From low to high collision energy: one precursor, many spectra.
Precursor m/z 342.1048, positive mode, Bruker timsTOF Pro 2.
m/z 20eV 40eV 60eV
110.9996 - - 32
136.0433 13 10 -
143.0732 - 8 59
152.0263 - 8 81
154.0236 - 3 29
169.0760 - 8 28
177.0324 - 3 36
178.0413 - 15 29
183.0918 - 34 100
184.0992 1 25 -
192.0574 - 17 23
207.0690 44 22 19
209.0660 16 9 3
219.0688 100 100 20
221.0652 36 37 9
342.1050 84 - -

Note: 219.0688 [C12H12ClN2+] is the top peak at low CE, replaced by 183.0918 [C12H11N2+] once the energy is high.
adduct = [M+H]+
formula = C15H20ClN3O2S
smiles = Cc1nn(-c2ccc(Cl)cc2)c(C)c1CNCCS(C)(=O)=O
name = {[1-(4-chlorophenyl)-3,5-dimethyl-1H-pyrazol-4-yl]methyl}(2-methanesulfonylethyl)amine
